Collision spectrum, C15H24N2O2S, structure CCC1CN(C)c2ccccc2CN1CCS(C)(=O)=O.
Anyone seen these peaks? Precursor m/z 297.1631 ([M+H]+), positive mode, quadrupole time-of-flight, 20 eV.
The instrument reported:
97.089 5 C6H11N+
122.097 2 C8H12N+
134.097 20 C9H12N+
159.105 3 C11H13N+
162.129 14 C11H16N+
164.075 2 C6H14NO2S+
174.129 61 C12H16N+
176.075 38 C7H14NO2S+
176.144 8 C12H18N+
178.086 10
190.147 3 C12H18N2+
297.164 100 C15H25N2O2S+
CCS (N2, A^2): 162.3
